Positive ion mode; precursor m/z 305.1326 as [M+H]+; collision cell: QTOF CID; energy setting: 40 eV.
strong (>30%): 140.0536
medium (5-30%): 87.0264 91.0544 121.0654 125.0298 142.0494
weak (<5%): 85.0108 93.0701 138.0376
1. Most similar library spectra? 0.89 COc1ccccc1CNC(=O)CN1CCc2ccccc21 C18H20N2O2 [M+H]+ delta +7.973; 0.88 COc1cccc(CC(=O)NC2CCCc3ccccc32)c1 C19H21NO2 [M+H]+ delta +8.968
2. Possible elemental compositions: C16H20N2O2S (+2.5 ppm), C9H20F3N4O2P (-7.5 ppm), C17H21O3P (+8.2 ppm), C13H24N2O2S2 (-8.5 ppm); 42 CHNOPSFCl formulas within 10 ppm
3. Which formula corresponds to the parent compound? C16H20N2O2S
4. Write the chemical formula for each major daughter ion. 140.0536 C7H10NS+, 121.0654 C8H9O+, 91.0544 C7H7+
5. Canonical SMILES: CCc1cnc(C(C)NC(=O)Cc2ccccc2OC)s1
